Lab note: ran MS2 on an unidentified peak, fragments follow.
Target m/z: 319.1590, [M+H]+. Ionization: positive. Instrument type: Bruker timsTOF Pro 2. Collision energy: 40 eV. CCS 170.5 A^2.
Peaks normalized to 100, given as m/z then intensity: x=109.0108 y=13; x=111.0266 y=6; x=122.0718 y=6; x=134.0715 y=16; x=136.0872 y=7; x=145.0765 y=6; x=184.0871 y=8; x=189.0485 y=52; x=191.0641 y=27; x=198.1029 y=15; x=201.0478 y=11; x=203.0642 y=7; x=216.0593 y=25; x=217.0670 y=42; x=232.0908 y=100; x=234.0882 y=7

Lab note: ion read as [M+H]+, so M = 319.1590 - 1.0073 = 318.1517 Da.
34 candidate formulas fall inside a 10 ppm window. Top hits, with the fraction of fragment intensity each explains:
C16H22N4OS +0.9 ppm, 98%
C15H24ClFN2O2 +2.2 ppm, 63%
C9H19FN10S +5.8 ppm, 98%
C8H21ClF2N8O +7.0 ppm, 68%
C16H19FN4O2 +7.9 ppm, 65%
C16H22N4OS and C9H19FN10S explain the fragments about equally well. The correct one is C16H22N4OS (+0.9 ppm, RDBE 8).
Diagnostic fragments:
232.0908 C12H14N3S+, loss of morpholine (C4H9NO)
216.0593 C11H10N3S+, loss of C5H13NO
203.0642 C11H11N2S+, loss of C5H12N2O
201.0478 C11H9N2S+, loss of C5H14N2O
191.0641 C10H11N2S+, loss of C6H12N2O
189.0485 C10H9N2S+, loss of C6H14N2O
136.0872 C7H10N3+, loss of C9H13NOS
134.0715 C7H8N3+, loss of C9H15NOS
109.0108 C6H5S+, loss of C10H18N4O
Substructures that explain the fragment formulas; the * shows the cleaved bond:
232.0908 *C(CN(C)c1nccc(C)n1)c1cccs1
136.0872 *CN(C)c1nccc(C)n1
134.0715 *CN(C)c1nccc(C)n1
109.0108 *CC(*)c1cccs1
In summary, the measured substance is c1(C)ccnc(N(C)CC(c2cccs2)N2CCOCC2)n1, of composition C16H22N4OS.
